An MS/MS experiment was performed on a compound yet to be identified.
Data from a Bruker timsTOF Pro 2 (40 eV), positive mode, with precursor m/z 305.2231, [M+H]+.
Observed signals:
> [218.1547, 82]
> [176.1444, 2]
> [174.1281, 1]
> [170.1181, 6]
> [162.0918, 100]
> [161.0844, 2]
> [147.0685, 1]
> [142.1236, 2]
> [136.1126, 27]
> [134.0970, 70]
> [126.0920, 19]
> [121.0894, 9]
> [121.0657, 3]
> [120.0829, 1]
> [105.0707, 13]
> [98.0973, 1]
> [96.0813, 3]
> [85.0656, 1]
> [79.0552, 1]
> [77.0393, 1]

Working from [M+H]+: M = 305.2231 - 1.0073 = 304.2158 Da.
Within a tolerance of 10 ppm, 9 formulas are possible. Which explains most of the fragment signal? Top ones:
C18H28N2O2 +2.5 ppm, 100%
C13H29ClN6 +5.3 ppm, 55%
C11H25FN8O +7.5 ppm, 44%
Peak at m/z 170.1181: consistent with C9H16NO2+ from C18H28N2O2, impossible for C13H29ClN6.
Fragment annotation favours C18H28N2O2, with a +2.5 ppm error and RDBE of 6.
Identify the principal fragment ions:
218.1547 C14H20NO+, loss of morpholine (C4H9NO)
162.0918 C10H12NO+, loss of C8H17NO
136.1126 C9H14N+, loss of C9H15NO2
134.0970 C9H12N+, loss of C9H17NO2
126.0920 C7H12NO+, loss of C11H17NO
121.0894 C8H11N+, loss of C10H18NO2
105.0707 C8H9+, loss of C10H20N2O2
Give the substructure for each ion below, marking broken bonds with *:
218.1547 *CCCCC(=O)N(C)c1cc(C)cc(C)c1
162.0918 *C(=O)N(C)c1cc(C)cc(C)c1
136.1126 *N(C)c1cc(C)cc(C)c1
134.0970 *N(C)c1cc(C)cc(C)c1
With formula C18H28N2O2, the structure that explains the spectrum is Cc1cc(C)cc(N(C)C(=O)CCCCN2CCOCC2)c1.
